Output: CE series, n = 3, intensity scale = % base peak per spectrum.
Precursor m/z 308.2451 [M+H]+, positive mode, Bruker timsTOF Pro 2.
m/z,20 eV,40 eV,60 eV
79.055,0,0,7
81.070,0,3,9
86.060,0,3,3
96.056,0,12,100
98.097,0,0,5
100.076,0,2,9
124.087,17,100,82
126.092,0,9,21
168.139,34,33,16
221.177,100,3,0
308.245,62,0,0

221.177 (C12H21N4+) rules the low-energy spectrum, and 96.056 (C4H6N3+) rules the high-energy one.
Question: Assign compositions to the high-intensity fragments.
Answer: 221.177 C12H21N4+; 168.139 C10H18NO+; 126.092 C7H12NO+; 124.087 C6H10N3+; 96.056 C4H6N3+
Question: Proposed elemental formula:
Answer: C16H29N5O
Question: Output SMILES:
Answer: CCn1nc(C)c(CNC2CCCCC2N2CCOCC2)n1
